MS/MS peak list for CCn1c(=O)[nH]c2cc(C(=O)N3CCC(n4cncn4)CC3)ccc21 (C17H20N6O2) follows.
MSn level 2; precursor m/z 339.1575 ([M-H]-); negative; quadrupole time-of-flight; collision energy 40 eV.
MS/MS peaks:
large (over 30%) at m/z 270.1237 / 311.1268 / 339.1582.
medium (5 to 30%) at m/z 216.0774 / 242.0938 / 295.1321 / 296.1300 / 310.1168 / 312.1460.
small (up to 5%) at m/z 132.0314 / 159.0191 / 160.0641 / 183.0109 / 242.1140 / 271.1318.
